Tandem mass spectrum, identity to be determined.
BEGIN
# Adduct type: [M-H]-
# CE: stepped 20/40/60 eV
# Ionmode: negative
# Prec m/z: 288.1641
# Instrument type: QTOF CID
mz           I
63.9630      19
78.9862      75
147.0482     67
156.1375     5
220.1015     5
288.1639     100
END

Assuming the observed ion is [M-H]-, M is 288.1641 + 1.0073 = 289.1714 Da.
Tolerance 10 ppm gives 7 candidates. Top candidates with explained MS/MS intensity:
C12H21F2N5O -0.1 ppm, 45%
C14H27NO3S +0.7 ppm, 100%
C14H25ClFN3 -2.5 ppm, 3%
C15H20FN5 +3.8 ppm, 45%
Note: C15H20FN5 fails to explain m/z 78.9862, but C14H27NO3S accounts for it as CH3O2S-.
The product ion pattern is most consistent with C14H27NO3S (mass error +0.7 ppm, RDBE 2).
Assigned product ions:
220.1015 C9H18NO3S-, loss of C5H8
156.1375 C9H18NO-, loss of C5H8O2S
147.0482 C6H11O2S-, loss of C8H15NO
78.9862 CH3O2S-, loss of C13H23NO
63.9630 O2S-, loss of C14H26NO
Substructure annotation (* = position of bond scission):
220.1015 *S(=O)(=O)CC(=O)NC(CC)(CC)CC
156.1375 *CC(=O)NC(CC)(CC)CC
147.0482 *CS(=O)(=O)C1CCCC1
78.9862 *CS(*)(=O)=O
ID: CCC(CC)(CC)NC(=O)CS(=O)(=O)C1CCCC1  FORMULA: C14H27NO3S
